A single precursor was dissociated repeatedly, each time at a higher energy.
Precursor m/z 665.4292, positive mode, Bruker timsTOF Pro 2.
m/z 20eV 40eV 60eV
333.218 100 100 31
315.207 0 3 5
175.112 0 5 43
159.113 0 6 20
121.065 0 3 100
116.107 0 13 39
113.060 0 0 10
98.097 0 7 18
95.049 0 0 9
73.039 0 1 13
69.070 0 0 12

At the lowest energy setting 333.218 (C19H29N2O3+) is the base peak; at the highest, 121.065 (C8H9O+) is.
1. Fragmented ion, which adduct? [2M+H]+
2. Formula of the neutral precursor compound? C19H28N2O3
3. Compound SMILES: O=C(NCC1(c2ccccc2OC)CCC1)N1CC(C(C)(C)O)C1
